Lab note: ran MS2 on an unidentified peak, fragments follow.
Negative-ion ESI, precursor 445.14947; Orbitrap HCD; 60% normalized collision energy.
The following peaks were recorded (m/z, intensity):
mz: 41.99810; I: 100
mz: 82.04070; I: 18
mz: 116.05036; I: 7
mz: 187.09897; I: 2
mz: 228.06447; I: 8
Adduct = [M+HCOO]-
Neutral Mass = 400.1511
Precursor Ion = C22H20F3N4O3-
Fragments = 228.06447 C11H9F3NO-; 116.05036 C8H6N-; 82.04070 C3H4N3-; 41.99810 CNO-
Diagnostic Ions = 41.99810 = cyanate
Formula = C21H19F3N4O
Rdbe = 13
Groups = amide; benzene ring; trifluoromethyl
Smiles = Cc1nc(C(NC(=O)C2CC2c2ccc(C(F)(F)F)cc2)c2ccccc2)n[nH]1
